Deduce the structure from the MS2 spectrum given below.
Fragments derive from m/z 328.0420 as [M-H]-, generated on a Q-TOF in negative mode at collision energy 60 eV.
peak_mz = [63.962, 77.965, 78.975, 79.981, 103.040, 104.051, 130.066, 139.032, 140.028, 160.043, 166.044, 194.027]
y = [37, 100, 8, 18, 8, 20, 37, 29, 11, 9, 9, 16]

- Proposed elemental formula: C14H16ClNO4S
- Putative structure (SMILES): C1(C(=O)O)CC2CCC1N2S(=O)(=O)c1cc(C)ccc1Cl
